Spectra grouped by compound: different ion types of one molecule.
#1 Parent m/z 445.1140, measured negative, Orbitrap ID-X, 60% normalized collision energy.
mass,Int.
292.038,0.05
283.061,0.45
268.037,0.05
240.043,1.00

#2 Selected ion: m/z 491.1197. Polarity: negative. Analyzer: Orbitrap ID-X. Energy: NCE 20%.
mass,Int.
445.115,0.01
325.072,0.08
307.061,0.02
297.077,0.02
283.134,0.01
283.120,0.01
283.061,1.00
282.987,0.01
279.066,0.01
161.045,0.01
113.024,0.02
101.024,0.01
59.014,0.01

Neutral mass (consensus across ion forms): 446.1213 from 445.1140 as [M-H]-, 446.1215 from 491.1197 as [M+HCOO]-
Formula: C22H22O10
Fragments: from the [M-H]- precursor, 292.038 C17H8O5-, 283.061 C16H11O5-, 268.037 C15H8O5-, 240.043 C14H8O4-
Np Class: Polyketides; Polycyclic aromatic polyketides
Name: Rheochrysin
Smiles: c12c(OC3OC(CO)C(O)C(O)C3O)cc(OC)cc1C(=O)c1cc(C)cc(O)c1C2=O
Main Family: Polygonaceae
